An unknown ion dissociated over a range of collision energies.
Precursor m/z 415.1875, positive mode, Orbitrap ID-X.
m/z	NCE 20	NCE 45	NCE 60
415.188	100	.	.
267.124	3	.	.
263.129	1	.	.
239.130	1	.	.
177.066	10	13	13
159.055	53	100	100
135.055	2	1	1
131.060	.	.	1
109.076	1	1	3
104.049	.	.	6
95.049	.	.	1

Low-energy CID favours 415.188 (C23H23N6O2+), whereas high-energy CID favours 159.055 (C9H7N2O+).
adduct	[M+H]+
fragments	177.066 C9H9N2O2+, 159.055 C9H7N2O+
formula	C23H22N6O2
smiles	Cc1cc(NC(=O)c2nn(C)c3ccccc23)ccc1NC(=O)c1cnc2n1CCC2
